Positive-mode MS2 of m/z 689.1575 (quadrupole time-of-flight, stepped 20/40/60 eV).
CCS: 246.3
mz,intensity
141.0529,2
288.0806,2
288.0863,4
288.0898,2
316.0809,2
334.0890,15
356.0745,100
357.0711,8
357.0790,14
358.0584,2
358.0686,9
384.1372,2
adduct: [2M+Na]+
formula: C14H17F2NO4S
smiles: O=C(O)C1CCCN(S(=O)(=O)CCc2c(F)cccc2F)C1
